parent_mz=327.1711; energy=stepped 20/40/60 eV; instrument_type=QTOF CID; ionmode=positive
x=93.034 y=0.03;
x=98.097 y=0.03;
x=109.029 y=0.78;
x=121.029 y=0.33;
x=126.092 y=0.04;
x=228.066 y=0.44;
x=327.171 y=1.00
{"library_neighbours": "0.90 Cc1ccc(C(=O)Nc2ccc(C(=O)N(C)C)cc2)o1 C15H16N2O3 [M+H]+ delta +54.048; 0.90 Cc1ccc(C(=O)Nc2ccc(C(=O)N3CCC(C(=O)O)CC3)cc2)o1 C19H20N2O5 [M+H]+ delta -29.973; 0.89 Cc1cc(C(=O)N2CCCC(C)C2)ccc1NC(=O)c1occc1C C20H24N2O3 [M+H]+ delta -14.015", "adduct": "[M+H]+", "candidate_formulas": "C10H24FN6O3P (+2.1 ppm), C19H22N2O3 (+2.4 ppm), C17H24F2N2S (+3.1 ppm), C10H27N6O2PS (-4.8 ppm), C11H27ClN6OS (-5.3 ppm); 40 CHNOPSFCl formulas within 10 ppm", "formula": "C19H22N2O3", "precursor_ion": "C19H23N2O3+", "fragments": "228.066 C13H10NO3+, 126.092 C7H12NO+, 109.029 C6H5O2+", "name": "N-[4-(azepane-1-carbonyl)phenyl]-3-methylfuran-2-carboxamide", "smiles": "Cc1ccoc1C(=O)Nc1ccc(C(=O)N2CCCCCC2)cc1"}
